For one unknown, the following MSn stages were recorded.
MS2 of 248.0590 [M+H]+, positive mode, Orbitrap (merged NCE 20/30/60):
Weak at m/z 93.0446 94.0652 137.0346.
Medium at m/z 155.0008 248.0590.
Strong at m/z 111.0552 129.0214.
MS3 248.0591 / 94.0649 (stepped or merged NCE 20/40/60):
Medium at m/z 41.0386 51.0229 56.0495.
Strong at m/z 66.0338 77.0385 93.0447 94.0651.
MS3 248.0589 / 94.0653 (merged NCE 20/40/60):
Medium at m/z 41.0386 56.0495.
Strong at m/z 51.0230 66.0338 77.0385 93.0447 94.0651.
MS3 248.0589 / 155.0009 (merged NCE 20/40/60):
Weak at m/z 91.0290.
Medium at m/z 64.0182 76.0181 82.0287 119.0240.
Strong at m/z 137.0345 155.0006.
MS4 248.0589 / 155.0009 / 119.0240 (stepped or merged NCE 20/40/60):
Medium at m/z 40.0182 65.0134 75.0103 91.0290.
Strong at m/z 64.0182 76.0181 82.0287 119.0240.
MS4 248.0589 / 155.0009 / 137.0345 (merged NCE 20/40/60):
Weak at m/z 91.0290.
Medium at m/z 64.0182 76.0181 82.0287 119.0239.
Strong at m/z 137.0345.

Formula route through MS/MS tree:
C12H11ClN3O+, minus C6H3ClN2O gives C6H8N+
C12H11ClN3O+, minus C6H3ClN2O gives C6H8N+
C12H11ClN3O+, minus C6H7N gives C6H4ClN2O+, minus ClH gives C6H3N2O+
{"formula": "C12H10ClN3O", "class": "Organoheterocyclic compounds > Pyridines and derivatives > Halopyridines", "smiles": "O=C(Nc1ccccc1)Nc1ccnc(Cl)c1", "name": "Forchlorfenuron"}
